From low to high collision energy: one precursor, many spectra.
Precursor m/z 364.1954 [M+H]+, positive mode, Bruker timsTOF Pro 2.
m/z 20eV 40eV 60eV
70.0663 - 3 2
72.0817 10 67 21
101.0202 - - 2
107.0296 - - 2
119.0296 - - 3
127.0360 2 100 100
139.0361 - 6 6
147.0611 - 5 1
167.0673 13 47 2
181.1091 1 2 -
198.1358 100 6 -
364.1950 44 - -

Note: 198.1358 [C8H16N5O+] is the top peak at low CE, replaced by 127.0360 [C7H5F2+] once the energy is high.
1. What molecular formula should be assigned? C18H23F2N5O
2. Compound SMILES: CN(C)CCn1ccc(NC(=O)NC2(c3c(F)cccc3F)CCC2)n1
3. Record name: 3-[1-(2,6-difluorophenyl)cyclobutyl]-1-{1-[2-(dimethylamino)ethyl]-1H-pyrazol-3-yl}urea
